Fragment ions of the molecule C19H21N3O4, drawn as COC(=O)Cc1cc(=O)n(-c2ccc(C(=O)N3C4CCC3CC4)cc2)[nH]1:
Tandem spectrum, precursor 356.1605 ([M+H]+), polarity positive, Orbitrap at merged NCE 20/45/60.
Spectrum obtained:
79.0542 (143) (C6H7+) | 81.0698 (376) (C6H9+) | 132.0445 (334) | 143.0493 (148) | 149.0711 (137) | 173.0712 (129) (C10H9N2O+) | 199.0505 (179) (C11H7N2O2+) | 216.0771 (249) (C11H10N3O2+) | 229.1339 (336) | 259.0715 (601) (C13H11N2O4+) | 296.1397 (457) (C17H18N3O2+) | 356.1606 (1000) (C19H22N3O4+)
